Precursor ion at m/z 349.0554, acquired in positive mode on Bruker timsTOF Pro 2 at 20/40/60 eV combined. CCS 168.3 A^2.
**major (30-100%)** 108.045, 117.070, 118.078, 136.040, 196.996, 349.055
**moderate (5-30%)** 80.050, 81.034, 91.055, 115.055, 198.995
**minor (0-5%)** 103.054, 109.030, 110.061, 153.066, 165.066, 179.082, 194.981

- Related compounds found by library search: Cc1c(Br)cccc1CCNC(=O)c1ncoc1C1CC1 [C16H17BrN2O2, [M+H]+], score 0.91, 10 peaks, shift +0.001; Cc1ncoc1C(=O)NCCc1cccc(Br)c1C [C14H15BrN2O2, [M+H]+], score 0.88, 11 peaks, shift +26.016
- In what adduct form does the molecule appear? [M+H]+
- what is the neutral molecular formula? C16H17BrN2O2
- What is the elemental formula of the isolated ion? C16H18BrN2O2+
- Compound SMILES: C(Cc1cccc(Br)c1C)NC(=O)c1ocnc1C1CC1
